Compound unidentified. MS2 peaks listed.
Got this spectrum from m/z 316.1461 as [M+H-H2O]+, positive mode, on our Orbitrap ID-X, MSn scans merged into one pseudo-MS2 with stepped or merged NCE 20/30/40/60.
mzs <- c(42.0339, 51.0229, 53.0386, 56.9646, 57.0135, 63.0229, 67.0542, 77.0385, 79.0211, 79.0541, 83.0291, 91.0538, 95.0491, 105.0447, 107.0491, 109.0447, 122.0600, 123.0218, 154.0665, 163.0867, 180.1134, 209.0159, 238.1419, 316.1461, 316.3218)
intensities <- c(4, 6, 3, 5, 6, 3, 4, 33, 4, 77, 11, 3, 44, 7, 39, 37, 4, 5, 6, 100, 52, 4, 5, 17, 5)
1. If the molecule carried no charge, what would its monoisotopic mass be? 333.1489
2. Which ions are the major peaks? 180.1134 C9H14N3O+, 163.0867 C9H11N2O+, 79.0541 C6H7+
3. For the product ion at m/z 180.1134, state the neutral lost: C8H5FO
4. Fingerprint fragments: 109.0447 = fluorobenzyl; 77.0385 = phenyl
5. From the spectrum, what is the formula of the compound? C17H20FN3O3
6. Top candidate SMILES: Cc1noc(C2CC(O)C(CNC(=O)Cc3ccc(F)cc3)C2)n1
